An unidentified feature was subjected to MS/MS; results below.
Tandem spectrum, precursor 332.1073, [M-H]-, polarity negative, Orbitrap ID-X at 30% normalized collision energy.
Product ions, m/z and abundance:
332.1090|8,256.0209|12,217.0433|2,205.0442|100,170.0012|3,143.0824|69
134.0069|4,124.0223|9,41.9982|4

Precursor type [M-H]-; M(neutral) = 332.1073 + 1.0073 = 333.1146 Da.
There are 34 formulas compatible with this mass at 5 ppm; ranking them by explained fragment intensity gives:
C16H19N3O3S -0.4 ppm, 100%
C13H20FN3O4S -3.8 ppm, 99%
C10H20N7O2PS +2.7 ppm, 94%
C9H16FN9O2S +4.2 ppm, 94%
On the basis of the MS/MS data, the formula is C16H19N3O3S (-0.4 ppm; 9 rings and double bonds).
How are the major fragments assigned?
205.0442 C10H9N2OS-, loss of C6H9NO2
143.0824 C6H11N2O2-, loss of C10H7NOS
134.0069 C7H4NS-, loss of C9H14N2O3
41.9982 CNO-, loss of C15H18N2O2S; cyanate
Give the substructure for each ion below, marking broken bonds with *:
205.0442 *N(*)C(=O)CCc1nc2ccccc2s1
143.0824 *N1CCC(O)(C(N)=O)CC1
134.0069 *c1nc2ccccc2s1
The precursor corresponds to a C16H19N3O3S species with structure NC(=O)C1(O)CCN(C(=O)CCc2nc3ccccc3s2)CC1.
